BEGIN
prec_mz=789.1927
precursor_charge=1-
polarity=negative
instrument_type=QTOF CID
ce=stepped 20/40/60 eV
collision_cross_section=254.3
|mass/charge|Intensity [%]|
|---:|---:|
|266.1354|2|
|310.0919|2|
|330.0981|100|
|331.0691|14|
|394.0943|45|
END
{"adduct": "[2M-H]-", "formula": "C19H19F2NO4S", "groups": "carboxylic acid; sulfonamide; benzene ring; piperidine; aryl fluoride", "smiles": "Cc1ccc(S(=O)(=O)N2CCC(C(=O)O)(c3ccccc3)CC2)c(F)c1F"}
